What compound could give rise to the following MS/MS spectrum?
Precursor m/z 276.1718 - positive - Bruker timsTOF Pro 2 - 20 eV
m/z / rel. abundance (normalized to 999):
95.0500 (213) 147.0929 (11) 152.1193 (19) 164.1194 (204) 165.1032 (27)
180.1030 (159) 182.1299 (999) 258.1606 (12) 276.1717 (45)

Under [M+H]+, neutral M equals 276.1718 - 1.0073 = 275.1645 Da.
With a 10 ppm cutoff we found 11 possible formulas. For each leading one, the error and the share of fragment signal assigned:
C8H21N9S +1.7 ppm, 86%
C13H26NO3P -1.8 ppm, 90%
C15H21N3O2 +4.2 ppm, 100%
C10H19F2N7 -9.0 ppm, 89%
C8H18FN9O +9.8 ppm, 100%
Tied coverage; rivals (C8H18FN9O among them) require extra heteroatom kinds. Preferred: C15H21N3O2, +4.2 ppm, RDBE 7.
Taking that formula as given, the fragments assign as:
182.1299 C9H16N3O+, loss of C6H6O
180.1030 C10H14NO2+, loss of C5H8N2
164.1194 C9H14N3+, loss of C6H8O2
95.0500 C6H7O+, loss of C9H15N3O
Structural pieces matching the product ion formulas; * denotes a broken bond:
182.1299 *NC1CCOC1c1cnn(C)c1C
180.1030 *C1OCCC1NC(=O)C=C1CCC1
95.0500 *C(=O)C=C1CCC1
Formula C15H21N3O2 - structure Cc1c(C2OCCC2NC(=O)C=C2CCC2)cnn1C.
